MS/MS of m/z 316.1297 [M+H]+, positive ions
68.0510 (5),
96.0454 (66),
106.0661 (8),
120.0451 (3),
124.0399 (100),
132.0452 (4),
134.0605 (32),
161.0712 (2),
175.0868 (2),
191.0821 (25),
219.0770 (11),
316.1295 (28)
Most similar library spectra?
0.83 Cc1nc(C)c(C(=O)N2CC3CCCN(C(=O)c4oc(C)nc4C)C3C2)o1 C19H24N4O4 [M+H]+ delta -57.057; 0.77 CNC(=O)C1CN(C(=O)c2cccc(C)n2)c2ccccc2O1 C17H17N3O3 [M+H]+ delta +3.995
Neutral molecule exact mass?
315.1219
Formula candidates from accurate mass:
C16H17N3O4 (+1.6 ppm), C14H22NO5P (-3.6 ppm), C11H23F2N3OS2 (-8.4 ppm); 43 CHNOPSFCl formulas within 10 ppm
Elemental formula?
C16H17N3O4
Write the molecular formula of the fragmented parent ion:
C16H18N3O4+
What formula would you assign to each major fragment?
219.0770 C11H11N2O3+; 191.0821 C10H11N2O2+; 134.0605 C8H8NO+; 132.0452 C8H6NO+; 124.0399 C6H6NO2+; 106.0661 C7H8N+; 96.0454 C5H6NO+; 68.0510 C4H6N+
Structure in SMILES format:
CNC(=O)C1CN(C(=O)c2oc(C)nc2C)c2ccccc2O1
Instrument:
Bruker timsTOF Pro 2
Energy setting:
stepped 20/40/60 eV
Collision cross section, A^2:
172.3
